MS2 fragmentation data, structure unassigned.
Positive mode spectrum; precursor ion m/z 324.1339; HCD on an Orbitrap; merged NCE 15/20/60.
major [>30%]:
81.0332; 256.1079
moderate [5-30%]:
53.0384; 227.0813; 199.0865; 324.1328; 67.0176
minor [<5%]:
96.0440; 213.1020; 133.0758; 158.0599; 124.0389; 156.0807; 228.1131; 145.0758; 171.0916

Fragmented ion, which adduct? [M+H]+. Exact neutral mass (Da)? 323.1270. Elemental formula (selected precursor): C18H18N3O3+. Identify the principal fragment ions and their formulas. 256.1079 C14H14N3O2+; 227.0813 C13H11N2O2+; 199.0865 C12H11N2O+; 81.0332 C5H5O+; 53.0384 C4H5+. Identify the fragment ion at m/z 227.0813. C13H11N2O2+. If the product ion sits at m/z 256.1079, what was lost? C4H4O. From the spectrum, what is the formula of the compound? C18H17N3O3. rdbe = 12. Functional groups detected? lactam; benzene ring; furan. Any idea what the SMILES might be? Cc1ccc(-c2noc(C3CC(=O)N(Cc4ccco4)C3)n2)cc1.
